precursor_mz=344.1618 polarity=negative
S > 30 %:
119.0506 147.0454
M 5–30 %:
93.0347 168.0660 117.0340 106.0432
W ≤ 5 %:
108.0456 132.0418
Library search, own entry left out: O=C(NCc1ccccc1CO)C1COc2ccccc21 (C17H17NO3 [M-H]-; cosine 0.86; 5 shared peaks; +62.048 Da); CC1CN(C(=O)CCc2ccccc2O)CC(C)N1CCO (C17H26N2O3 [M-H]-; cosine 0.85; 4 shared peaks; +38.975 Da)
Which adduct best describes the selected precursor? [M-H]-
Provide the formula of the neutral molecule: C18H23N3O4
Major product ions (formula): 147.0454 C9H7O2-, 119.0506 C8H7O-, 93.0347 C6H5O-
Which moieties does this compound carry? amide; phenol; benzene ring
Output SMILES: C1(NC(=O)CCc2ccccc2O)(c2nc(CC)no2)CCOCC1
Instrument: Bruker timsTOF Pro 2
Energy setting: 60 eV
Collision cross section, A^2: 183.5
